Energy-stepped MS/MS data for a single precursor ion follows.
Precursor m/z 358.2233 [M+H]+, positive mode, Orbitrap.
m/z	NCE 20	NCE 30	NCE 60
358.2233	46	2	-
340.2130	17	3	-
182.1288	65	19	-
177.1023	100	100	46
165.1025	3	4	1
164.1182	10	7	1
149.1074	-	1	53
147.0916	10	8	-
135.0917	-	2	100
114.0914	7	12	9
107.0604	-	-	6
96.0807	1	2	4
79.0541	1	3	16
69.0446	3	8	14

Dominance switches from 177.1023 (C10H13N2O+) to 135.0917 (C8H11N2+) across the collision energy range.
- Can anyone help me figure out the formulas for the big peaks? 340.2130 C19H26N5O+, 182.1288 C9H16N3O+, 177.1023 C10H13N2O+, 149.1074 C9H13N2+, 147.0916 C9H11N2+, 135.0917 C8H11N2+, 114.0914 C6H12NO+, 79.0541 C6H7+
- Neutral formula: C19H27N5O2
- Structure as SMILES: O=C(CCc1n[nH]c2c1CCCC2)NC1CC(Cn2cccn2)CC1O
